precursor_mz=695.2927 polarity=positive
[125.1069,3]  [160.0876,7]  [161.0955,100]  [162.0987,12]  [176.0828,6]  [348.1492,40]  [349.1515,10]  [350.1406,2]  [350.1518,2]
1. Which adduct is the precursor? [2M+H]+
2. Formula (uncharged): C16H21N5O2S
3. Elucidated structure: n1(C)c(C)nc2cc(NS(=O)(=O)c3cn(CC(C)C)cn3)ccc21
4. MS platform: Bruker timsTOF Pro 2
5. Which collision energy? 60 eV
6. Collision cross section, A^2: 253.5
